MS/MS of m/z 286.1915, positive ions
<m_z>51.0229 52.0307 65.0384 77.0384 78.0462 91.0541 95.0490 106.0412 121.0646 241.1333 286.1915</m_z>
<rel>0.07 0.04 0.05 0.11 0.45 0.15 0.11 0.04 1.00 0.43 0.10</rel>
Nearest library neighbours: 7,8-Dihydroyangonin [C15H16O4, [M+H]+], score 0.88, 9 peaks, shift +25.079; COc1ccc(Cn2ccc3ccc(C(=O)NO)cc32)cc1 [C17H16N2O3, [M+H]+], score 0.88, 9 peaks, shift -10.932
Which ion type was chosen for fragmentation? [M+H]+
Empirical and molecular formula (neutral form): C17H23N3O
NEUTRAL_LOSSES: C2H7N (dimethylamine or ethylamine) to 241.1333
Chemical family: Benzene and substituted derivatives / Benzylamines
Q: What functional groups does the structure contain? methoxy, tertiary amine, benzene ring, pyridine
Name: Mepyramine
Output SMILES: COc1ccc(CN(CCN(C)C)c2ccccn2)cc1
Instrument: Orbitrap ID-X, MSn scans merged into one pseudo-MS2
Collision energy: stepped or merged NCE 15/20/30/40/60
